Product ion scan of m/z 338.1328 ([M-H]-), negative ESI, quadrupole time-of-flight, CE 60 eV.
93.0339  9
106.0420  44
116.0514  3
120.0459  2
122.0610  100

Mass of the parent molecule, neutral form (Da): 339.1394
Deduce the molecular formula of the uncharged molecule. C16H19F2N3O3
In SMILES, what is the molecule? Cc1noc(C)c1CN(C)C(=O)NCc1cccc(OC(F)F)c1
